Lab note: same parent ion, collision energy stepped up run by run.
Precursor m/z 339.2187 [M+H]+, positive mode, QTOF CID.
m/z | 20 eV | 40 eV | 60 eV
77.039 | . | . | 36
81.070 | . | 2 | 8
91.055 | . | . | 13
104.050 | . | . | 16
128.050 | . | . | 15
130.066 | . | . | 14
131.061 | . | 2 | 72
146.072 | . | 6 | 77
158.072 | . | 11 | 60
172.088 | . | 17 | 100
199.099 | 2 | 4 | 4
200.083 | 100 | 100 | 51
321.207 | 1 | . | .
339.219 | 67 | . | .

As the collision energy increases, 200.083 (C11H10N3O+) gives way to 172.088 (C10H10N3+) as the dominant ion.
Formula	C20H26N4O
Smiles	O=C(CCc1nncn1-c1ccccc1)NC1CC1C1CCCCC1
Name	N-(2-cyclohexylcyclopropyl)-3-(4-phenyl-4H-1,2,4-triazol-3-yl)propanamide
